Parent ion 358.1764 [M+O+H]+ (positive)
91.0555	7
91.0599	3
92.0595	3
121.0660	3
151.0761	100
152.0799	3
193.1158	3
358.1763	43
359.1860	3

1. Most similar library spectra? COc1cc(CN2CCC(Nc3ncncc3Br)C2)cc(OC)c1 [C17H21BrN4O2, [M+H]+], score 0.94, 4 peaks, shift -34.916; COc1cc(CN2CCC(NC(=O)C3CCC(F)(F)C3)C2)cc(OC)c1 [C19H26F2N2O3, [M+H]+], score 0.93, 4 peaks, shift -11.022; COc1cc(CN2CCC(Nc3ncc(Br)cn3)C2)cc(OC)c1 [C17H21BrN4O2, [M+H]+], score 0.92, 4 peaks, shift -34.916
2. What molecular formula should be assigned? C19H23N3O3
3. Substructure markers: 91.0555 = benzyl/tropylium
4. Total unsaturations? 10
5. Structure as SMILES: O(C)c1cc(CN2CCC(NC(=O)c3cccnc3)C2)cc(OC)c1
6. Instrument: Bruker timsTOF Pro 2
7. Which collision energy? stepped 20/40/60 eV
8. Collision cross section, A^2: 190.1
